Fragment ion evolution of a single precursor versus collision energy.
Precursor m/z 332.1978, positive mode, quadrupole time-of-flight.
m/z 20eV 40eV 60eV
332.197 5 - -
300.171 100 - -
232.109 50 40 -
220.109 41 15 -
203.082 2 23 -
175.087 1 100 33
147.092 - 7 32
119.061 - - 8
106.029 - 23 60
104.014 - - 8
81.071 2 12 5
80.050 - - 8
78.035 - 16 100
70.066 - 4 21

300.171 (C17H22N3O2+) is most intense at low collision energy but is overtaken by 78.035 (C5H4N+) at high collision energy.
1. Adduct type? [M+H]+
2. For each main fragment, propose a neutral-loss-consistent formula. 300.171 C17H22N3O2+, 232.109 C12H14N3O2+, 220.109 C11H14N3O2+, 203.082 C11H11N2O2+, 175.087 C10H11N2O+, 147.092 C9H11N2+, 106.029 C6H4NO+, 81.071 C6H9+
3. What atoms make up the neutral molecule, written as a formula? C18H25N3O3
4. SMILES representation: COC1(C)CCN(C(=O)c2cccc(C(=O)N3CCCC3)n2)CC1
